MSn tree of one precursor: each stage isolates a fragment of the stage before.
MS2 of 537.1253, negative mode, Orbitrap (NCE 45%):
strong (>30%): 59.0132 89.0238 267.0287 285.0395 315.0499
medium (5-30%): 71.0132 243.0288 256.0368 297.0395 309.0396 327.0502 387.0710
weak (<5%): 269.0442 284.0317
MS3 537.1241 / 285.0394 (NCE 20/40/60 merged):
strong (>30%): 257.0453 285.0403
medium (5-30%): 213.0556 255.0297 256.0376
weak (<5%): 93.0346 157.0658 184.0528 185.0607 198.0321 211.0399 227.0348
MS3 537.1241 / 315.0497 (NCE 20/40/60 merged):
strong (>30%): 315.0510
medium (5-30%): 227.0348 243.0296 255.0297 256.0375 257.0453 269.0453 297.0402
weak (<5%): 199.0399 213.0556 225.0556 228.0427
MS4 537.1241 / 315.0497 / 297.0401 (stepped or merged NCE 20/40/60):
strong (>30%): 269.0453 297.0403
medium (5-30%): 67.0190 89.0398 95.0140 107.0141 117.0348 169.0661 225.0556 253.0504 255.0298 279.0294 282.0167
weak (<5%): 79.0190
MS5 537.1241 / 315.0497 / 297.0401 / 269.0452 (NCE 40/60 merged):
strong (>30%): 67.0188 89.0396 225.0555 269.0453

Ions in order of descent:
C24H25O14-, minus C9H16O8 gives C15H9O6-
C24H25O14-, minus C8H14O7 gives C16H11O7-, minus H2O gives C16H9O6-, minus CO gives C15H9O5-
ADDUCT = [M-H]-
FORMULA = C24H26O14
SMILES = O=c1c2cc(O)ccc2oc2cc(O)c(C3OC(CO)C(O)C(O)C3OC3OCC(O)(CO)C3O)c(O)c12
NAME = Sibiricaxanthone B
MAIN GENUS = Polygala
